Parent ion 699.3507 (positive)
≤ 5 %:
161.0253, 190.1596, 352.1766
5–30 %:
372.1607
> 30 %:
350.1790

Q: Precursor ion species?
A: [2M+H]+
Q: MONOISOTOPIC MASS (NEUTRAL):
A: 349.1712
Q: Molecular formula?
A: C19H27NO3S
Q: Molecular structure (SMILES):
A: Cc1cc(C)cc(C2CCN(C(=O)C3CCS(=O)(=O)CC3)CC2)c1
Q: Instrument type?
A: Bruker timsTOF Pro 2
Q: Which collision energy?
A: 40 eV
Q: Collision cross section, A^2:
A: 280.4
